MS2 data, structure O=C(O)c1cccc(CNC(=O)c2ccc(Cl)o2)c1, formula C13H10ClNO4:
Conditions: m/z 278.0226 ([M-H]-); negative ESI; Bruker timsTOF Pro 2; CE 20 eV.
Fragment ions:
strong (>30%): 278.0233 [C13H9ClNO4-] 234.0332 [C12H9ClNO2-] 176.0352 [C9H6NO3-] 143.9856 [C5H3ClNO2-]
medium (5-30%): 198.0560 [C12H8NO2-] 132.0454 [C8H6NO-]
weak (<5%): 170.0598 [C11H8NO-] 163.0316
